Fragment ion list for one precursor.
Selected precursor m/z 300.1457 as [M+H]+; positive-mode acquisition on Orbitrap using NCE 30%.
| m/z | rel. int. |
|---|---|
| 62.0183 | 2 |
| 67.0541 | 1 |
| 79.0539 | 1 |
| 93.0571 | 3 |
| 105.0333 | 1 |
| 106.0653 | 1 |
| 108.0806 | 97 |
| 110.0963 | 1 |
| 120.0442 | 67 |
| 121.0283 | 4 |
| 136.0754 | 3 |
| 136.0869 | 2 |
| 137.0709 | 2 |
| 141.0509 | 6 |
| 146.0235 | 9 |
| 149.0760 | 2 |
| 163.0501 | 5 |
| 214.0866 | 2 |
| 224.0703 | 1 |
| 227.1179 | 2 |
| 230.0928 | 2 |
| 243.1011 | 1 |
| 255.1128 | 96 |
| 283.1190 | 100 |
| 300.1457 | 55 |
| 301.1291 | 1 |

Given [M+H]+, one obtains M = 300.1457 - 1.0073 = 299.1384 Da.
Searched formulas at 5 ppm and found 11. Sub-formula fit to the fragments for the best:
C15H17N5O2 +0.7 ppm, 97%
C10H20F3N5S -2.4 ppm, 74%
C12H18FN5O3 -3.2 ppm, 95%
C10H18ClN9 +3.5 ppm, 96%
Given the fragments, C15H17N5O2 is the most plausible formula (+0.7 ppm; RDBE 10).
Key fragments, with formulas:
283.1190 C15H15N4O2+, loss of ammonia (H3N)
163.0501 C8H7N2O2+, loss of C7H11N3
146.0235 C8H4NO2+, loss of C7H14N4
120.0442 C7H6NO+, loss of C8H12N4O
Pieces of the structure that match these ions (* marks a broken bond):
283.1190 *C(=O)c1ccc(NC(=O)C2CCc3nnn(C)c3C2)cc1
163.0501 *C(=O)Nc1ccc(C(N)=O)cc1
146.0235 *C(=O)Nc1ccc(C(*)=O)cc1
120.0442 *c1ccc(C(N)=O)cc1
The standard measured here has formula C15H17N5O2 and structure Cn1nnc2c1CC(C(=O)Nc1ccc(C(N)=O)cc1)CC2.
